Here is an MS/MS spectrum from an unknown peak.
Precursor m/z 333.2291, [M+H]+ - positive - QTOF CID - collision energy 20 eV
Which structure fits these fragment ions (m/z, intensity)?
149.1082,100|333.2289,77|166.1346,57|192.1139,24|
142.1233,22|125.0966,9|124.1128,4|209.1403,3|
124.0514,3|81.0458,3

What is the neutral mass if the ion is [M+H]+? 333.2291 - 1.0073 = 332.2218 Da.
Elemental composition C18H28N4O2 (+1.8 ppm, RDBE 7), picked from 16 formulas within 10 ppm.
Peak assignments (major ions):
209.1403 C10H17N4O+, loss of C8H12O
192.1139 C10H14N3O+, loss of C8H15NO
166.1346 C9H16N3+, loss of C9H13NO2
149.1082 C9H13N2+, loss of C9H16N2O2
142.1233 C8H16NO+, loss of C10H13N3O
125.0966 C8H13O+, loss of C10H16N4O
124.1128 C8H14N+, loss of C10H15N3O2
Candidate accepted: CC1(NC(=O)NCc2ccn(C3CCCC3)n2)CCOC1C1CC1, C18H28N4O2.
